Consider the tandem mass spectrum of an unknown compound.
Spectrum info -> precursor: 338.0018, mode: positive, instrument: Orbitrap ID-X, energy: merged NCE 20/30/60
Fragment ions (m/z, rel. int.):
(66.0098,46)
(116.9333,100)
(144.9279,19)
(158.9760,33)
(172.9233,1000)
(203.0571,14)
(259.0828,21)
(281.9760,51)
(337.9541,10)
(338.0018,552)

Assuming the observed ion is [M+H]+, M is 338.0018 - 1.0073 = 336.9945 Da.
Elemental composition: C14H12BrNO4, -1.3 ppm, RDBE 9.
Peak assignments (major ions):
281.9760 C11H9BrNO3+, loss of C3H4O
172.9233 C5H2BrO2+, loss of C9H11NO2
116.9333 C3H2Br+, loss of C11H11NO4
66.0098 C4H2O+, loss of C10H11BrNO3
Parts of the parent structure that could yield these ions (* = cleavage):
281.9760 *Nc1ccc(OC(=O)c2ccc(Br)o2)cc1
172.9233 *C(=O)c1ccc(Br)o1
66.0098 *c1ccc(*)o1
Record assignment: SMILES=CCC(=O)Nc1ccc(OC(=O)c2ccc(Br)o2)cc1; formula=C14H12BrNO4
